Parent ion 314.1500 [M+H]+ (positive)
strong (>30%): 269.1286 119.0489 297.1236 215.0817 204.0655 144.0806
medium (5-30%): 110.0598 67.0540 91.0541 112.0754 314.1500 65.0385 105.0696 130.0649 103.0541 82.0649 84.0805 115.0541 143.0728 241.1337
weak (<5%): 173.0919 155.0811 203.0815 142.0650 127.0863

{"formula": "C17H19N3O3", "fragments": "297.1236 C17H17N2O3+, 269.1286 C16H17N2O2+, 215.0817 C12H11N2O2+, 144.0806 C10H10N+, 112.0754 C6H10NO+, 110.0598 C6H8NO+, 91.0541 C7H7+, 67.0540 C5H7+", "neutral_losses": "H3N (ammonia) to 297.1236; CH3NO (formamide (or NH3 + CO)) to 269.1286", "smiles": "Cc1ccc(-c2cc(C(=O)N3CCC(C(N)=O)CC3)no2)cc1", "instrument": "Orbitrap ID-X, MSn scans merged into one pseudo-MS2", "collision_energy": "stepped or merged NCE 20/30/40/60"}
